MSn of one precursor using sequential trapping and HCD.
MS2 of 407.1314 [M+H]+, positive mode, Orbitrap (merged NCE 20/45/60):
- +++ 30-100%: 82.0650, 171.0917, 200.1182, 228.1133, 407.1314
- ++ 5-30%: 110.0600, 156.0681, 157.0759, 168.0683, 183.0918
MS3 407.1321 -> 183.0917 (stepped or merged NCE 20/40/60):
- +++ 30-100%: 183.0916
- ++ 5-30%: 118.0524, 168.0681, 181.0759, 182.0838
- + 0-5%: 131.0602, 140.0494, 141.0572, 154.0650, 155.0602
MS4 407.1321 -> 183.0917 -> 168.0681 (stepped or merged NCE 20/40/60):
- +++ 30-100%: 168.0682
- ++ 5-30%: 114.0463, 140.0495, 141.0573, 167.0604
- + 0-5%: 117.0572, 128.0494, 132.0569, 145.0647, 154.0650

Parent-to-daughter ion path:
C22H17F2N4O2+ -(C10H6F2N2O2)-> C12H11N2+ -(CH3)-> C11H8N2+
formula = C22H16F2N4O2
smiles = C#Cc1cc(F)c(NC(=O)C(=O)N2CC=C(c3c[nH]c4ncccc34)CC2)c(F)c1
